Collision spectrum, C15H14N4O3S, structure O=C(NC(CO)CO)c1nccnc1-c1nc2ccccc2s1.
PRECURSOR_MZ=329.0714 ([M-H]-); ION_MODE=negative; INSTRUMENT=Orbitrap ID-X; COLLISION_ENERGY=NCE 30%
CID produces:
ions <- data.frame(mz_values = c(41.998, 86.025, 116.035, 134.007, 214.045, 230.039, 269.051),
  intensity_values = c(0.37, 1.00, 0.06, 0.14, 0.06, 0.04, 0.03))
